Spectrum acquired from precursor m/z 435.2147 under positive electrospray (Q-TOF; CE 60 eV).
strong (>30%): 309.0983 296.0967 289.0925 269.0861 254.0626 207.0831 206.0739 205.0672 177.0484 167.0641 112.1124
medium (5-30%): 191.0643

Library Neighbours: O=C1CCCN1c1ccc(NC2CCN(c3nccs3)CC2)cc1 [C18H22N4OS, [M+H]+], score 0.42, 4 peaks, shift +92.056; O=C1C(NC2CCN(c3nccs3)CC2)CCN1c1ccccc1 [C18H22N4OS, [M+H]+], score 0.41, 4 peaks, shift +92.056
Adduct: [M+H]+
Neutral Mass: 434.2064
Formula: C21H28F2N6S
Rdbe: 10
Groups: tertiary amine, piperidine, thiophene, imidazole, pyrimidine
Smiles: Cc1sc2nc(CN3CCC(C)CC3)nc(N(C)Cc3nccn3C(F)F)c2c1C
